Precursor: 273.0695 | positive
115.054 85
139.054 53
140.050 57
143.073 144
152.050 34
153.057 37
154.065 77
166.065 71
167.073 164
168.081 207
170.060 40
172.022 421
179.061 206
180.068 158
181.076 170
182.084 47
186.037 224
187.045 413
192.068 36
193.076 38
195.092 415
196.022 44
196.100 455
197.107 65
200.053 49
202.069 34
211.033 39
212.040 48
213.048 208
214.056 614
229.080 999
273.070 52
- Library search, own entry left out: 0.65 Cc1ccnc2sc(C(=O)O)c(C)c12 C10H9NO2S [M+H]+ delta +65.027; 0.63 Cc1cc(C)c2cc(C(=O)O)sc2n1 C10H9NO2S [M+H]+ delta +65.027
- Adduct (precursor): [M+H]+
- Anyone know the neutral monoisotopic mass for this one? 272.0619
- What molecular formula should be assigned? C14H12N2O2S
- Which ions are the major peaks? 229.080 C13H13N2S+, 214.056 C12H10N2S+, 213.048 C12H9N2S+, 212.040 C12H8N2S+, 172.022 C10H6NS+
- Proposed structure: Cc1cc(C)c2c(-n3cccc3)c(C(=O)O)sc2n1
- Instrument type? Orbitrap ID-X, MSn scans merged into one pseudo-MS2
- Energy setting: NCE 20/30/40/60 merged
